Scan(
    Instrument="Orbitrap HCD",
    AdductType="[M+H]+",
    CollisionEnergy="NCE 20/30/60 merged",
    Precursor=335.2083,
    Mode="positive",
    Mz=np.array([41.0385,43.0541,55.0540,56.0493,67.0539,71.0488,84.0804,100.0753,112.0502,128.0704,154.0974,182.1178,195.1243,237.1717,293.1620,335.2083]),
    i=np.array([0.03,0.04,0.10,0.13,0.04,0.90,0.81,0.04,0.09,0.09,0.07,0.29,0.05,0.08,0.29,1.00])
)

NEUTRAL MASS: 334.2005
PRECURSOR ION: C17H27N4O3+
FRAGMENTS: 182.1178 C10H16NO2+, 84.0804 C5H10N+, 71.0488 C4H7O+
DIAGNOSTIC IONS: 84.0804 = tetrahydropyridinium (piperidine type)
FORMULA: C17H26N4O3
RDBE: 7
GROUPS: amide, aniline nitrogen, piperidine
NAME: N-[1-(OXOLANE-2-CARBONYL)PIPERIDIN-4-YL]-3-PROPOXYPYRAZIN-2-AMINE
SMILES: CCCOc1nccnc1NC1CCN(C(=O)C2CCCO2)CC1
